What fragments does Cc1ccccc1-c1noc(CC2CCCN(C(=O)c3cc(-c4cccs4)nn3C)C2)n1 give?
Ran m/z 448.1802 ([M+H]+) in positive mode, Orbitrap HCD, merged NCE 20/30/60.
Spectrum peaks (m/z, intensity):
116.049	2
122.006	29
133.076	2	C8H9N2+
159.055	4	C9H7N2O+
163.032	25	C8H7N2S+
191.027	100	C9H7N2OS+
316.111	20
448.180	32	C24H26N5O2S+
